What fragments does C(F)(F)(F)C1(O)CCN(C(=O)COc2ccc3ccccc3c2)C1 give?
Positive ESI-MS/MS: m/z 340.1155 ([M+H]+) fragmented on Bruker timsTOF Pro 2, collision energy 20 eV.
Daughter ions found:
129.071, 3
144.057, 9
156.063, 24
157.065, 30
168.063, 20
185.060, 39
196.059, 13
197.066, 10
340.116, 100
Ion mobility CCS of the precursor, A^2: 179.1
